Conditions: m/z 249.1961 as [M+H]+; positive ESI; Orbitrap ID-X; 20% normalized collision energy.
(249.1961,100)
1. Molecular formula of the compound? C15H24N2O
